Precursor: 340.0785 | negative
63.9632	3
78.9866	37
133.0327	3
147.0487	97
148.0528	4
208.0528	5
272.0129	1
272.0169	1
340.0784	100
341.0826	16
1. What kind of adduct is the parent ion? [M-H]-
2. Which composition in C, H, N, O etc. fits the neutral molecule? C16H20ClNO3S
3. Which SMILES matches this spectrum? O=C(CS(=O)(=O)C1CCCC1)NC1CCc2cc(Cl)ccc21
4. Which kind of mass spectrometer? Bruker timsTOF Pro 2
5. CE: 20 eV
6. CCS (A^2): 180.8
